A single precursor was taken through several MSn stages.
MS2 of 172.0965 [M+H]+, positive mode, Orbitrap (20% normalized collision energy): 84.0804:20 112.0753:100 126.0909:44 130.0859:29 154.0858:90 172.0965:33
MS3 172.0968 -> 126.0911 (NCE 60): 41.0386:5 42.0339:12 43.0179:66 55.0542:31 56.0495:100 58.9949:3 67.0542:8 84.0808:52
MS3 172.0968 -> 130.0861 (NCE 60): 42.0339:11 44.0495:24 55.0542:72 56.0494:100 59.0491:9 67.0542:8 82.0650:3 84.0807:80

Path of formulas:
C8H14NO3+ -(CH2O2)-> C7H12NO+
C8H14NO3+ -(C2H2O)-> C6H12NO2+
1. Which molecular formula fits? C8H13NO3
2. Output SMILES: CC(=O)N1CCCC(C(=O)O)C1
